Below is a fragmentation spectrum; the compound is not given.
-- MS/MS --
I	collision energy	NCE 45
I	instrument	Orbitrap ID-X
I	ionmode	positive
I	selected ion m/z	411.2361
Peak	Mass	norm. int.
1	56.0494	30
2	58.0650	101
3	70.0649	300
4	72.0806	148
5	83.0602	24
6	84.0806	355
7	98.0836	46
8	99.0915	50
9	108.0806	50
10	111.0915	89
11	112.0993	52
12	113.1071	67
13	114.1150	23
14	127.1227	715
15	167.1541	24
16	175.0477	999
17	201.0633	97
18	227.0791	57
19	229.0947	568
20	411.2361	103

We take [M+H]+, so the intact neutral weighs 411.2361 - 1.0073 = 410.2288 Da.
Mass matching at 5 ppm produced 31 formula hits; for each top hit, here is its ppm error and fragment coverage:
C15H31FN6O6 -0.2 ppm, 100%
C21H29F3N4O -1.3 ppm, 100%
C16H35N4O6P -1.5 ppm, 100%
C16H35FN6OS2 -2.3 ppm, 100%
Peak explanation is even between C21H29F3N4O and C15H31FN6O6. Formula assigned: C21H29F3N4O (-1.3 ppm, RDBE 8).
Given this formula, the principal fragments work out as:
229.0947 C11H12F3N2+, loss of C10H18N2O
201.0633 C9H8F3N2+, loss of C12H22N2O
175.0477 C7H6F3N2+, loss of C14H24N2O
127.1227 C7H15N2+, loss of C14H15F3N2O
111.0915 C6H11N2+, loss of C15H19F3N2O
84.0806 C5H10N+, loss of C16H20F3N3O; tetrahydropyridinium (piperidine type)
72.0806 C4H10N+, loss of C17H20F3N3O
70.0649 C4H8N+, loss of C17H22F3N3O
58.0650 C3H8N+, loss of C18H22F3N3O
Observed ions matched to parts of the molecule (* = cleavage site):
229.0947 *C1CCN(c2cc(C(F)(F)F)ccn2)CC1
127.1227 *CN1CCN(CC)CC1
111.0915 *N1CCN(CC)CC1
It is 1-ethyl-4-[4-({1-[4-(trifluoromethyl)pyridin-2-yl]piperidin-4-yl}oxy)but-2-yn-1-yl]piperazine, C21H29F3N4O; SMILES string CCN1CCN(CC#CCOC2CCN(c3cc(C(F)(F)F)ccn3)CC2)CC1.
